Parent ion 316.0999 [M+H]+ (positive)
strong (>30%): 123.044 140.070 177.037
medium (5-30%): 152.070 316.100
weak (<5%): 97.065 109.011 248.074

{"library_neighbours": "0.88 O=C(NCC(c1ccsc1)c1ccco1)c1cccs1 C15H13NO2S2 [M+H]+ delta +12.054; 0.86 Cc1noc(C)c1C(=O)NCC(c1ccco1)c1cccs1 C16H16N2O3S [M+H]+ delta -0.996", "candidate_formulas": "C17H17NO3S (-0.9 ppm), C11H18N5O2PS (+2.4 ppm), C10H14FN7O2S (+4.0 ppm); 24 CHNOPSFCl formulas within 5 ppm", "formula": "C17H17NO3S", "fragments": "177.037 C10H9OS+, 152.070 C8H10NO2+, 140.070 C7H10NO2+, 123.044 C7H7O2+, 109.011 C6H5S+", "smiles": "Cc1cc(C(=O)NCC(c2ccsc2)c2ccco2)c(C)o1", "instrument": "Orbitrap ID-X", "collision_energy": "15% (normalized)"}
